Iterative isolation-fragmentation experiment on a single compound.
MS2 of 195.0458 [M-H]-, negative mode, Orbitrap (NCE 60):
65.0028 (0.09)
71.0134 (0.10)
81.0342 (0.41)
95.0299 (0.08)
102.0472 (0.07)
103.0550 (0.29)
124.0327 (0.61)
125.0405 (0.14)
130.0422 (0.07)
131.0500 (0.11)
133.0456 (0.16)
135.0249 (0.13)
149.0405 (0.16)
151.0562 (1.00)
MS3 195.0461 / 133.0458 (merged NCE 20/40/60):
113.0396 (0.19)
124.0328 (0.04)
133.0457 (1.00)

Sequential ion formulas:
C10H8FO3-, minus CH2O3 gives C9H6F-
Question: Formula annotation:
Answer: C10H9FO3
Question: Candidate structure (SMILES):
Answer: O=C(O)C1CCc2ccc(F)cc2O1
